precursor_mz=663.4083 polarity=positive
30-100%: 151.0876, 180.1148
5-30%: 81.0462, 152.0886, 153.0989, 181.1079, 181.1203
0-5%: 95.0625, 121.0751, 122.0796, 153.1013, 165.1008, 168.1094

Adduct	[2M+H]+
Formula	C17H25N5O2
Smiles	CCn1nc(C)c(C(=O)NCC2CCCOC2c2cn[nH]c2)c1C
Instrument	Bruker timsTOF Pro 2
Collision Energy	60 eV
Ccs	261.4
